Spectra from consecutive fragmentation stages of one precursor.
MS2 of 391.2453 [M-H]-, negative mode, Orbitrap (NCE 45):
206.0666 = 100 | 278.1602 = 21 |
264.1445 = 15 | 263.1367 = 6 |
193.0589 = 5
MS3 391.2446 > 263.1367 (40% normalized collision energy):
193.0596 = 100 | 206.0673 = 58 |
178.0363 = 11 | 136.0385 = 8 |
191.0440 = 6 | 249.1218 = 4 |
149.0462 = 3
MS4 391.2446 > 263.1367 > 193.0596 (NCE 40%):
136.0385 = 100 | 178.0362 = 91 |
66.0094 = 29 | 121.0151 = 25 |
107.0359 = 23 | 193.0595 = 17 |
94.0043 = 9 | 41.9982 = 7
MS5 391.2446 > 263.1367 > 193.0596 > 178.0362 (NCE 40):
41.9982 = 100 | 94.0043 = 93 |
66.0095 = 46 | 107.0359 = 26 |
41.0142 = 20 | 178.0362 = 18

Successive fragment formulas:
C19H31N6O3- -(C7H14NO)-> C12H17N5O2- -(C5H10)-> C7H7N5O2- -(CH3)-> C6H4N5O2-
Q: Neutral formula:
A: C19H32N6O3
Q: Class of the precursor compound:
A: Organoheterocyclic compounds > Imidazopyrimidines > Purines and purine derivatives
Q: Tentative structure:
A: CC(C)CCNC(=O)Cn1c(NCCC(C)C)nc2c1c(=O)n(C)c(=O)n2C
